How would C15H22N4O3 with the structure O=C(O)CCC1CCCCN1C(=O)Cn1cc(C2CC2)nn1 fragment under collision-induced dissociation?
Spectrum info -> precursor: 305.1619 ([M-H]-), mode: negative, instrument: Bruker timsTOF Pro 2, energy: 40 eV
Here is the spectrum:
INTENSE, 30-100%: [156.103]
MODERATE, 5-30%: [110.097, 138.092]
FAINT, 0-5%: [148.051]
